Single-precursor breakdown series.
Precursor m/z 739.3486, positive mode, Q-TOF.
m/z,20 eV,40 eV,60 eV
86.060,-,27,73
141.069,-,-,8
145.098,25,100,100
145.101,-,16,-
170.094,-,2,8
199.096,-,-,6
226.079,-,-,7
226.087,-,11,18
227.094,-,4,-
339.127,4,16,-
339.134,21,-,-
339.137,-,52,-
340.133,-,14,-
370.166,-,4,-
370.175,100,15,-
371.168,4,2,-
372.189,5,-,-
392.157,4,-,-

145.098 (C6H13N2O2+) becomes the base peak at high energy, while 370.175 (C20H24N3O4+) holds that role at low energy.
Ion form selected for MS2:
[2M+H]+
Annotate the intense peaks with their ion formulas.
370.175 C20H24N3O4+, 339.134 C19H19N2O4+, 226.087 C14H12NO2+, 145.098 C6H13N2O2+, 86.060 C4H8NO+
What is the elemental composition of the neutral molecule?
C20H23N3O4
Report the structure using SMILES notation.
CNC(=O)C1COCCN1C(=O)CNC(=O)Cc1cccc2ccccc12
